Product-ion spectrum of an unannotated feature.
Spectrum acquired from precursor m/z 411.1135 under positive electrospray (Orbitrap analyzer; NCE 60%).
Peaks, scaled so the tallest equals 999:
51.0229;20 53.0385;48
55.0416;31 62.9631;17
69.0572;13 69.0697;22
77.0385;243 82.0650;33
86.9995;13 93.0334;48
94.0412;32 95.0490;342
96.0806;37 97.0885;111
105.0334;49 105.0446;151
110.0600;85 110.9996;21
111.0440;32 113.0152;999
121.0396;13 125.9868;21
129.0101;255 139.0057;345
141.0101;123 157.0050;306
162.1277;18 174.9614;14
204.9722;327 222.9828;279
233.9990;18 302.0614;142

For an [M+H]+ ion, the uncharged species has mass 411.1135 - 1.0073 = 410.1062 Da.
Candidates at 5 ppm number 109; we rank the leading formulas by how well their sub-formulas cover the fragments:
C18H23N2O5PS -0.7 ppm, 100%
C19H23ClN2O4S -1.2 ppm, 100%
C16H17F2N6O3P -1.4 ppm, 100%
No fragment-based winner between C19H23ClN2O4S and C18H23N2O5PS; C19H23ClN2O4S is assigned (-1.2 ppm, RDBE 9).
Subformula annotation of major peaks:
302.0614 C13H17ClNO3S+, loss of C6H7NO
204.9722 C7H6ClO3S+, loss of C12H18N2O
141.0101 C7H6ClO+, loss of C12H18N2O3S
129.0101 C6H6ClO+, loss of C13H18N2O3S
113.0152 C6H6Cl+, loss of C13H18N2O4S
110.0600 C6H8NO+, loss of C13H16ClNO3S
97.0885 C6H11N+, loss of C13H13ClNO4S
95.0490 C6H7O+, loss of C13H17ClN2O3S
77.0385 C6H5+, loss of C13H19ClN2O4S; phenyl
The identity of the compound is COc1ccc(Cl)cc1S(=O)(=O)N1CCC(COc2ccncc2C)CC1, formula C19H23ClN2O4S.
